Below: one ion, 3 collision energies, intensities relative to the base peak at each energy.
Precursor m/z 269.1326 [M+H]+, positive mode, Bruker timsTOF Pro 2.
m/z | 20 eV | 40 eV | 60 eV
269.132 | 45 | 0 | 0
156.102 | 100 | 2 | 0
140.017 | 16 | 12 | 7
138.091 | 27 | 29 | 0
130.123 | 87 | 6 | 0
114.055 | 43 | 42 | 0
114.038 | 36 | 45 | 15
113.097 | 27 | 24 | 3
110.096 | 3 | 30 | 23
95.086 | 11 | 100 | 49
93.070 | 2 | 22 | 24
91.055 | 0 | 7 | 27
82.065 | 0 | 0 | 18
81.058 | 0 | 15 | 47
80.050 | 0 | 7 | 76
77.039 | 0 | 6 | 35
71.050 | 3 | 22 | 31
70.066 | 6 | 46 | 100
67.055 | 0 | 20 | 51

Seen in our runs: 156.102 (C8H14NO2+) tops the low-energy scan, 70.066 (C4H8N+) tops the high-energy scan.
{"fragments": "156.102 C8H14NO2+; 140.017 C6H6NOS+; 138.091 C8H12NO+; 130.123 C7H16NO+; 114.055 C5H8NO2+; 114.038 C5H8NS+; 113.097 C7H13O+; 110.096 C7H12N+", "formula": "C13H20N2O2S", "smiles": "Cc1cscc1NC(=O)N1CCCC1CCCO"}
